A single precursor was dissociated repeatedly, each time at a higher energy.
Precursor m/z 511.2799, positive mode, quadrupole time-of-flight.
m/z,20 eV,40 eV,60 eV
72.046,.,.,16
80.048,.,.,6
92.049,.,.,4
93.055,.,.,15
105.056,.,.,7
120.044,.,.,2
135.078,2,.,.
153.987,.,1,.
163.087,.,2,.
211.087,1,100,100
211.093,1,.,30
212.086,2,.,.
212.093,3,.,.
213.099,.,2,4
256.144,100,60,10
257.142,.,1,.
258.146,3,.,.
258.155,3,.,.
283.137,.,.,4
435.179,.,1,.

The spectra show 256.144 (C15H18N3O+) as the strongest signal at low energy, with 211.087 (C13H11N2O+) taking its place at high energy.
Precursor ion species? [2M+H]+. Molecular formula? C15H17N3O. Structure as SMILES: N(Cc1ccncc1)c1ccc(C(=O)N(C)C)cc1.
